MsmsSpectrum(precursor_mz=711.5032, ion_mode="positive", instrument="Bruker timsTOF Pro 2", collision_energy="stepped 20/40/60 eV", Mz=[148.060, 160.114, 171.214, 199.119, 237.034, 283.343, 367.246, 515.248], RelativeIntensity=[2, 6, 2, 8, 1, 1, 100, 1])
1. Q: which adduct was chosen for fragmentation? [2M+Na]+
2. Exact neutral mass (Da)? 344.2576
3. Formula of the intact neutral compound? C20H32N4O
4. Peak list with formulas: 367.246 C20H32N4NaO+, 160.114 C11H14N+
5. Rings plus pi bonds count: 7
6. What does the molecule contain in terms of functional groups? tertiary amine, aniline nitrogen, urea, benzene ring, pyrrolidine
7. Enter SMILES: CCCN1CCC(CNC(=O)NCc2ccccc2N2CCCC2)C1
8. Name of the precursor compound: 3-[(1-propylpyrrolidin-3-yl)methyl]-1-{[2-(pyrrolidin-1-yl)phenyl]methyl}urea
